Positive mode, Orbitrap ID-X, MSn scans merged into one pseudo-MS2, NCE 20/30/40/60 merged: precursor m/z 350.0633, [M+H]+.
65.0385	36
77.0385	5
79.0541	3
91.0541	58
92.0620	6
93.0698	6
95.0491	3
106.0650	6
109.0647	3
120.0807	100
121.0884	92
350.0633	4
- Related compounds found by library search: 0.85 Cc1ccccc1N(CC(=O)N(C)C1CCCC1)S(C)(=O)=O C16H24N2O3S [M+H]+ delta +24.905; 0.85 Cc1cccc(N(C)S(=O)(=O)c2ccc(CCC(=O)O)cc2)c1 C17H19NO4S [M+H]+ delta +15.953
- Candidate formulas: C15H15N3O3S2 (+1.5 ppm), C11H16Cl2F3N3O2 (-3.3 ppm), C7H12Cl2F3N9 (+4.4 ppm), C13H12N5O5P (-4.5 ppm); 55 CHNOPSFCl formulas within 5 ppm
- Which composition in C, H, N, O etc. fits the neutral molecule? C15H15N3O3S2
- Determine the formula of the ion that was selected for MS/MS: C15H16N3O3S2+
- Top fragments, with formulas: 121.0884 C8H11N+, 120.0807 C8H10N+, 106.0650 C7H8N+, 92.0620 C7H8+, 91.0541 C7H7+
- Which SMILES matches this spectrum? c1(-c2sccc2S(=O)(=O)N(C)c2cccc(C)c2)nc(C)no1
